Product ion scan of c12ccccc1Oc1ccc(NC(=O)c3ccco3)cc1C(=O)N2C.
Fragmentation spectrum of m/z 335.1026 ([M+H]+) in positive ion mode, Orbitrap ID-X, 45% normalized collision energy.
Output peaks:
Dominant, >30% | 95.0127	214.0502	239.0818	335.1030
Intermediate, 5-30% | 121.0284	148.0393	195.0919	225.0664	267.0769	302.0690	317.0926
Minor, <5% | 65.0386	69.0334	93.0334	130.0652	186.0551	224.0707	240.0897	242.0819
